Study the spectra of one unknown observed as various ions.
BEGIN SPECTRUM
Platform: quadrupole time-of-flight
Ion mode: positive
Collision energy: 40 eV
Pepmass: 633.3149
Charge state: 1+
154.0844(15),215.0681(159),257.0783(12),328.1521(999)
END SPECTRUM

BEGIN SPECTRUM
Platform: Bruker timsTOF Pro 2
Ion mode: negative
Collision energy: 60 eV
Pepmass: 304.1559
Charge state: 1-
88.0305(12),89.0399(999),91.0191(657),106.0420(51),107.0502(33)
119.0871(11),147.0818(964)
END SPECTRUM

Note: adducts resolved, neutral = 305.1628 from 633.3149 as [2M+Na]+, 305.1632 from 304.1559 as [M-H]-.
1. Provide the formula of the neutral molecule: C17H23NO4
2. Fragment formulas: from the [M-H]- precursor, 147.0818 C10H11O-; 107.0502 C7H7O-; 106.0420 C7H6O-; 91.0191 C6H3O-; 89.0399 C7H5-
3. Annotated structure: CC(C)N(CCC(=O)O)C(=O)c1cccc2c1OC(C)(C)C2
